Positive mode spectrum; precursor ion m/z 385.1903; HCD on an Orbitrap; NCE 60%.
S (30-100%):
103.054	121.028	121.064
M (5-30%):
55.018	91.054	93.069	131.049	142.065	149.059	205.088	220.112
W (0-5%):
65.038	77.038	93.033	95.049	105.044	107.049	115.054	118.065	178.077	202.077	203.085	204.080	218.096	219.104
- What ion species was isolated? [M+H]+
- Elemental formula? C25H24N2O2
- Propose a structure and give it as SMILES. CCOc1ccccc1C(=O)NCC(c1ccccc1)c1c[nH]c2ccccc12
